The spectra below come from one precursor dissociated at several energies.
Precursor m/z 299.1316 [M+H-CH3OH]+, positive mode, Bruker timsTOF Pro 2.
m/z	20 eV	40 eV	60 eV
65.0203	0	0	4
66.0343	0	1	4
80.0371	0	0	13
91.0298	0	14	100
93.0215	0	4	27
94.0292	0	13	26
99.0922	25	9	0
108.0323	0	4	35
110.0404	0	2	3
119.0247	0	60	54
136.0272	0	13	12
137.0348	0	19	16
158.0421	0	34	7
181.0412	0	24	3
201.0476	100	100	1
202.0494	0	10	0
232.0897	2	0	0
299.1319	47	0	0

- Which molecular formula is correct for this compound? C17H19FN4O2
- Inferred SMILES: O=C1C(Nc2ncnc3ccc(F)cc23)CCN1C1CCOCC1
